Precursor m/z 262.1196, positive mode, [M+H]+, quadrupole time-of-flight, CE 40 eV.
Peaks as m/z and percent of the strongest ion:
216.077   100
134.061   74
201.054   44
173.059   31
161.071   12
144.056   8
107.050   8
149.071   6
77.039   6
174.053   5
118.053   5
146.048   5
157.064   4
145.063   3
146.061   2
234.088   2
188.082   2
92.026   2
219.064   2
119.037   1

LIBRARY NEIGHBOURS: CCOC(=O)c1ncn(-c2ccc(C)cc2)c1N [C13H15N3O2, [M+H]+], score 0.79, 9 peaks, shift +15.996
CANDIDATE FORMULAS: C13H15N3O3 (+3.8 ppm), C11H17F2N3S (+4.6 ppm), C13H15F4N (-6.7 ppm), C9H19F3NO2P (+6.8 ppm), C10H19N3O3S (-9.1 ppm); 15 CHNOPSFCl formulas within 10 ppm
FORMULA: C13H15N3O3
FRAGMENTS: 216.077 C11H10N3O2+; 144.056 C8H6N3+; 107.050 C7H7O+
GROUPS: ester, methoxy, benzene ring, imidazole
SMILES: CCOC(=O)c1ncn(-c2ccc(OC)cc2)c1N
